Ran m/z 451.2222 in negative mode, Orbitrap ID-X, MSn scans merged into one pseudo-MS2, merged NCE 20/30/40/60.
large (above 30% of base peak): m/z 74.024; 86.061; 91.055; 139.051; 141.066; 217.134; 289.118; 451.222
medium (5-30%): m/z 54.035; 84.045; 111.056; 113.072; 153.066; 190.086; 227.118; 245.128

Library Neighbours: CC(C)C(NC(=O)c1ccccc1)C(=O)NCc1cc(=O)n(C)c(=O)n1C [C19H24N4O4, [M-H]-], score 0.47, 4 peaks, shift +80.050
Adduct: [M-H]-
Formula: C26H32N2O5
Smiles: CCOC(=O)C(CCc1ccccc1)NC(C)C(=O)N(CC(=O)O)C1Cc2ccccc2C1
Name: Delapril
